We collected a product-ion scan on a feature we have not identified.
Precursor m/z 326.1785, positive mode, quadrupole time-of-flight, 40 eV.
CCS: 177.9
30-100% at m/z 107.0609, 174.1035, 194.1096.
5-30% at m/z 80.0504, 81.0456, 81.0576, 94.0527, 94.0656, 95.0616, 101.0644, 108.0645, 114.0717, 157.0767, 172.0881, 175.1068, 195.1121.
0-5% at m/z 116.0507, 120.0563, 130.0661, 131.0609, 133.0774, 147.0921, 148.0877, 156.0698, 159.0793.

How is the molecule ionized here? [M+H]+
Calculate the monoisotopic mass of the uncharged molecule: 325.1703
Assign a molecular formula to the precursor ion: C18H21FN5+
What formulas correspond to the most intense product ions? 194.1096 C10H13FN3+, 174.1035 C10H12N3+, 107.0609 C6H7N2+
m/z 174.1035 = C10H12N3+
Neutral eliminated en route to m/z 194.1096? C8H8N2
Formula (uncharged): C18H20FN5
Sum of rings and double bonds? 11
Which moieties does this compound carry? secondary amine, tertiary amine, nitrile, benzene ring, pyrrolidine, pyrimidine
Proper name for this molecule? 4-[({[(2S,4S)-4-fluoro-1-[(pyrimidin-2-yl)methyl]pyrrolidin-2-yl]methyl}amino)methyl]benzonitrile
Give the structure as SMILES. N#Cc1ccc(CNCC2CC(F)CN2Cc2ncccn2)cc1
